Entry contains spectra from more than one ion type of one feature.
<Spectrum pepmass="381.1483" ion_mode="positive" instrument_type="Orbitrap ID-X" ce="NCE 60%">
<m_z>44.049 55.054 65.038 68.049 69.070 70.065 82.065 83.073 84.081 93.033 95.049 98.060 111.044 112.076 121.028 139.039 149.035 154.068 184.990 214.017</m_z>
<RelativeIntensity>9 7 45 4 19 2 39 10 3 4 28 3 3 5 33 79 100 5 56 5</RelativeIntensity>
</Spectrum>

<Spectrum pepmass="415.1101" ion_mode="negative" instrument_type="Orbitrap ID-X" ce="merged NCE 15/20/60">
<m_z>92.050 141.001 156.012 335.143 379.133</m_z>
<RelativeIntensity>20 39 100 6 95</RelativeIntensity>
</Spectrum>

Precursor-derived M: 380.1410 from 381.1483 as [M+H]+, 380.1407 from 415.1101 as [M+Cl]-.
Formula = C18H24N2O5S
Fragments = from the [M+Cl]- precursor, 379.133 C18H23N2O5S-; 335.143 C17H23N2O3S-; 156.012 C6H6NO2S-; 141.001 C6H5O2S-; 92.050 C6H6N-
Smiles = C=CCC(C)NC(=O)C1CCN(S(=O)(=O)c2ccc(C(=O)O)cc2)CC1
